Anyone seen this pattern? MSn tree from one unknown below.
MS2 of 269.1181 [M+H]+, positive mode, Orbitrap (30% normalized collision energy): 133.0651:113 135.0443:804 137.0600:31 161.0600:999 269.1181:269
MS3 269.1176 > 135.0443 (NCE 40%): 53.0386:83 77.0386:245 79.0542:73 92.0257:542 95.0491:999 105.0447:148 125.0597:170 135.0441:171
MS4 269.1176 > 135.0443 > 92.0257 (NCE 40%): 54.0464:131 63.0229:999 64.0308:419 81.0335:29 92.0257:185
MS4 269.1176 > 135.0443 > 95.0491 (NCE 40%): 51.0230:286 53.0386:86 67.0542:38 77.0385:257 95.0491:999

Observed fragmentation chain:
C17H17O3+ -(C9H10O)-> C8H7O2+ -(C2H3O)-> C6H4O+
C17H17O3+ -(C9H10O)-> C8H7O2+ -(C2O)-> C6H7O+
Q: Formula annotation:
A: C17H16O3
Q: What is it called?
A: 4,4'-Dimethoxychalcone
Q: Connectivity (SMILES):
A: COc1ccc(C=CC(=O)c2ccc(OC)cc2)cc1
